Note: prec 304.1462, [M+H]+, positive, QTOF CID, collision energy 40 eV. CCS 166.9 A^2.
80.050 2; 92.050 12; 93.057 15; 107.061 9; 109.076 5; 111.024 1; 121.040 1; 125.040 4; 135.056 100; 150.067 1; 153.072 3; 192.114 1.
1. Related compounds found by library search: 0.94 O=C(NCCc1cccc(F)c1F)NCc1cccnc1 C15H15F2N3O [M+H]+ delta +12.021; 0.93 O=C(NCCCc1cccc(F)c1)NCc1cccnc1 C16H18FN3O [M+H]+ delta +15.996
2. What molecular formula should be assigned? C16H18FN3O2
3. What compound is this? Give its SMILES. CC(COc1ccccc1F)NC(=O)NCc1cccnc1
